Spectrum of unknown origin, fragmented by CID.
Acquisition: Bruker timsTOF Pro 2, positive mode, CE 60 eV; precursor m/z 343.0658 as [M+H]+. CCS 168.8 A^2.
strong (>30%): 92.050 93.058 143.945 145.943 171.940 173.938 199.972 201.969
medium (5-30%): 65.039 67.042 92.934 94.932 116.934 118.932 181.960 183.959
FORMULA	C14H19BrN2O3
GROUPS	carboxylic acid, amide, aryl bromide
SMILES	CCn1cc(Br)cc1C(=O)N(CC(C)C(=O)O)C1CC1
